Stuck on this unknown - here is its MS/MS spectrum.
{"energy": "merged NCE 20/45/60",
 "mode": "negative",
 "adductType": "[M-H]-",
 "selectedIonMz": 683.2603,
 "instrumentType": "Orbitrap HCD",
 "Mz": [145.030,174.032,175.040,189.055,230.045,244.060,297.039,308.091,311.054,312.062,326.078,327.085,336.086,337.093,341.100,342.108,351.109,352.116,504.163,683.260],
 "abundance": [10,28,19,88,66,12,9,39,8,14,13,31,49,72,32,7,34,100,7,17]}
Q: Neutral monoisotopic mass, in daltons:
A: 684.2683
Q: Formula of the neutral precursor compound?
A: C38H40N2O10
Q: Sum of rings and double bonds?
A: 20
Q: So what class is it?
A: Lignans, neolignans and related compounds / Aryltetralin lignans
Q: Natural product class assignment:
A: Shikimates and Phenylpropanoids / Lignans
Q: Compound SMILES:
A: COc1cc(C2c3c(cc(OC)c(O)c3OC)C=C(C(=O)NCCc3ccc(O)cc3)C2C(=O)NCCc2ccc(O)cc2)cc(OC)c1O
Q: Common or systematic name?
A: C38H40N2O10
